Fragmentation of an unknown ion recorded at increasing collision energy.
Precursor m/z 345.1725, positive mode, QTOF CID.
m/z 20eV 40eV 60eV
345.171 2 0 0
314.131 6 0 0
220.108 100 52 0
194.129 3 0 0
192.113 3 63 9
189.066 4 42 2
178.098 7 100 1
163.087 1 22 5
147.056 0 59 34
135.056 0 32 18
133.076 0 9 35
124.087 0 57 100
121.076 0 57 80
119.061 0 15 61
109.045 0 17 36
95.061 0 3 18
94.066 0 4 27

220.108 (C11H14N3O2+) dominates at low energy and 124.087 (C6H10N3+) at high energy.
Ion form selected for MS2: [M+H]+. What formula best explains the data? C18H21FN4O2. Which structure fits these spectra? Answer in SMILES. CN1C(=O)CCC(C(=O)NCc2cccc(F)c2)C1c1cnn(C)c1.
